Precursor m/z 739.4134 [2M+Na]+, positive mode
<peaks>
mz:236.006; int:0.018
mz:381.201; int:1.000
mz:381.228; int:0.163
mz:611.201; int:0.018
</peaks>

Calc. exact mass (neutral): 358.2117. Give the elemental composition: C18H26N6O2. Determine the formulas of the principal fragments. 381.201 C18H26N6NaO2+. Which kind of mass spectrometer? Bruker timsTOF Pro 2. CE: 60 eV. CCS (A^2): 272.5.
